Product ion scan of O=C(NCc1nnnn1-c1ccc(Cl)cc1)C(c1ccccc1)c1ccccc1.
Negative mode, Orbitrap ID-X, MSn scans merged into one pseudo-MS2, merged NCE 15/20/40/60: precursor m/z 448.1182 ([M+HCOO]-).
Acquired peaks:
42.0096 25
115.0298 2
126.0113 3
151.0066 31
165.0708 13
167.0863 100
180.0333 2
192.0093 3
192.0816 5
207.0203 4
208.0394 6
320.0846 5
359.0953 57
402.1119 82
